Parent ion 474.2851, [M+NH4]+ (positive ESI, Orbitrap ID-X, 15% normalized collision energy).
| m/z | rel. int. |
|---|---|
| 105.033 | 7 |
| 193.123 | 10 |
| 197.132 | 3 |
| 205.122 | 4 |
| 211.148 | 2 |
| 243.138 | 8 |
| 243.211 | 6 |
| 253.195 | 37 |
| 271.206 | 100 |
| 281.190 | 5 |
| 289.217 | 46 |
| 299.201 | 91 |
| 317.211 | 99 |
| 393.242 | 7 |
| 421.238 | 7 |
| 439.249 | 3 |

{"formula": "C27H36O6", "class": "Lipids and lipid-like molecules > Prenol lipids > Diterpenoids", "smiles": "C=C1C(O)C(OC(=O)c2ccccc2)C2C(C)(C(=O)O)CCCC2(C)C1CCC(C)=CCO", "reported_from": "Scoparia dulcis"}
